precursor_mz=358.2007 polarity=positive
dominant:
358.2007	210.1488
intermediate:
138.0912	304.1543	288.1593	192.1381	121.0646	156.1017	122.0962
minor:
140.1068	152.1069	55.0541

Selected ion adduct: [M]+. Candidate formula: C21H28NO4+. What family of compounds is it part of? Beta hydroxy acids and derivatives. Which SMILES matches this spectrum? C[N+]1(CC2CC2)C2CC(OC(=O)C(CO)c3ccccc3)CC1C1OC12. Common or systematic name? cimetropium. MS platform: Orbitrap ID-X. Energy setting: 20% (normalized).
